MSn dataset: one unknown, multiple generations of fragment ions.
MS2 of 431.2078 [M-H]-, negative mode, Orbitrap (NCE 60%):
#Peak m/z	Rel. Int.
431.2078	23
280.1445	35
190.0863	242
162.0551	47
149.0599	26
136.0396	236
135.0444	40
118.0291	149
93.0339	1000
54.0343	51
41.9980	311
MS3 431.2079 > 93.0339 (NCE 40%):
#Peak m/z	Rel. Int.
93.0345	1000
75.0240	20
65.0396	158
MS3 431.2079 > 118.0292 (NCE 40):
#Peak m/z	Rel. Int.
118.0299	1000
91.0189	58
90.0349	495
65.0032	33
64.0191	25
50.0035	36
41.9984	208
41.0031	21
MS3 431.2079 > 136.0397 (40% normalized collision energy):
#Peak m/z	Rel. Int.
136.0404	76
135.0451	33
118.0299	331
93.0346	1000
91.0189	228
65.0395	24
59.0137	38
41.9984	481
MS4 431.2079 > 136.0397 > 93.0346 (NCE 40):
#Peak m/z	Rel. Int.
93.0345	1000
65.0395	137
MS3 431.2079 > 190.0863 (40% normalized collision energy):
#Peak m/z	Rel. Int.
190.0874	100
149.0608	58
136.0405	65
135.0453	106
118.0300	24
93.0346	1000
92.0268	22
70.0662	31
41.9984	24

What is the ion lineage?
C25H27N4O3- -(C19H22N4O2)-> C6H5O-
C25H27N4O3- -(C18H23N3O2)-> C7H4NO-
C25H27N4O3- -(C18H21N3O)-> C7H6NO2- -(CHNO)-> C6H5O-
C25H27N4O3- -(C14H15N3O)-> C11H12NO2-
formula	C25H28N4O3
smiles	COc1ccccc1C(=O)NC1CCN(C(=O)c2cc(-c3ccc(C)cc3C)n[nH]2)CC1
